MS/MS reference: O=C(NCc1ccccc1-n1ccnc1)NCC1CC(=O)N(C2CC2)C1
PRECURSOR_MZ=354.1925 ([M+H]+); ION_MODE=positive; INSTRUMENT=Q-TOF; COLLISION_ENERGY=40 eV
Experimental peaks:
mz,intensity,formula
200.083,100,C11H10N3O+
157.077,49,C10H9N2+
130.066,12,
174.103,11,C10H12N3+
156.069,4,C10H8N2+
354.193,3,C19H24N5O2+
